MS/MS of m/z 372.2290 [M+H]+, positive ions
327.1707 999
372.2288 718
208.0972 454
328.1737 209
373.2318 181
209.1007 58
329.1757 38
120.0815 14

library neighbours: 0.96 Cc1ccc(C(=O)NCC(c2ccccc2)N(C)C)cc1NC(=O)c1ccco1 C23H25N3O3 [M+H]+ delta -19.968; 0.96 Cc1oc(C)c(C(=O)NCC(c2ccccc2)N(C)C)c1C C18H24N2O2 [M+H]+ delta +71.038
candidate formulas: C14H29N9OS (+0.4 ppm), C21H29N3O3 (+2.2 ppm), C18H33ClF3NO (+3.9 ppm), C14H34N3O6P (+8.6 ppm), C15H34FN3O4S (-9.9 ppm); 43 CHNOPSFCl formulas within 10 ppm
formula: C21H29N3O3
fragments: 327.1707 C19H23N2O3+, 208.0972 C11H14NO3+
neutral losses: C2H7N (dimethylamine or ethylamine) to 327.1707
groups: amide, imide, tertiary amine, benzene ring
smiles: CN(C)C(CNC(=O)CCN1C(=O)C2CCCCC2C1=O)c1ccccc1
instrument: Bruker timsTOF Pro 2
collision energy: 20 eV
ccs: 188.8
